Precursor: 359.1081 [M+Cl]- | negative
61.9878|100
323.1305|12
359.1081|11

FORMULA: C18H17FN4O
NEUTRAL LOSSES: ClH (hydrogen chloride) to 323.1305
SMILES: Cn1nccc1-c1cncc(CNC(=O)Cc2ccc(F)cc2)c1
INSTRUMENT: Orbitrap ID-X
COLLISION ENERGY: NCE 20%
